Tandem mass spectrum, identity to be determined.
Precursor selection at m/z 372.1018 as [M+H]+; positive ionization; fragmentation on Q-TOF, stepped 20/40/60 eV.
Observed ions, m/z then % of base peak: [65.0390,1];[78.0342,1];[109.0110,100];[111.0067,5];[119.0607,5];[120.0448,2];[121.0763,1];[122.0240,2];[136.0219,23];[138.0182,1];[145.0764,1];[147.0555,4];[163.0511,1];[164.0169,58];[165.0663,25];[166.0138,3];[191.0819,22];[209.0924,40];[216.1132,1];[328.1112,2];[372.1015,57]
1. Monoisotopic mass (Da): 371.0940
2. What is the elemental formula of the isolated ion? C18H18N3O4S+
3. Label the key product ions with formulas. 209.0924 C10H13N2O3+, 191.0819 C10H11N2O2+, 165.0663 C8H9N2O2+, 164.0169 C8H6NOS+, 147.0555 C8H7N2O+, 136.0219 C7H6NS+, 119.0607 C7H7N2+, 111.0067 C5H3O3+
4. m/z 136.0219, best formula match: C7H6NS+
5. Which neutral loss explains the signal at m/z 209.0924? C8H5NOS
6. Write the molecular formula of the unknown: C18H17N3O4S
7. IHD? 12
8. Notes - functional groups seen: ester, aniline nitrogen, pyridine, morpholine, thiophene
9. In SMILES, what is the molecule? s1cccc1-c1nc(COC(=O)c2ccc(N3CCOCC3)nc2)co1
